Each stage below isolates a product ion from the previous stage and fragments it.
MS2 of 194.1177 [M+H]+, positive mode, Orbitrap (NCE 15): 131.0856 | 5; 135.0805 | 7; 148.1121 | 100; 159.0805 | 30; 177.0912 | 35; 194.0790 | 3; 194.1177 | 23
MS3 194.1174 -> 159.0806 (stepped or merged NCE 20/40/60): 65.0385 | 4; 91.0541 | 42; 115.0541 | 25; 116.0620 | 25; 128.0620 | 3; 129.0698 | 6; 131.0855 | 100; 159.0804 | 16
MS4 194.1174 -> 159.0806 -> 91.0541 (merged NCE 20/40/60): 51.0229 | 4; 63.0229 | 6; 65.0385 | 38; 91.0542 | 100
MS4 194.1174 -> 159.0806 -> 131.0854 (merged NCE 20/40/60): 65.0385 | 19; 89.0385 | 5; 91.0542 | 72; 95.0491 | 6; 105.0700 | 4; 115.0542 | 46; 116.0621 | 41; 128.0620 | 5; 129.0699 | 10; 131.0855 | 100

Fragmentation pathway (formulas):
C11H16NO2+ -(H5NO)-> C11H11O+ -(C4H4O)-> C7H7+
C11H16NO2+ -(H5NO)-> C11H11O+ -(CO)-> C10H11+
Q: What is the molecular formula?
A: C11H15NO2
Q: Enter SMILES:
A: Cc1ccc(CC(N)C(=O)O)cc1C
Q: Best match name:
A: 2-amino-3-(3,4-dimethylphenyl)propanoic acid
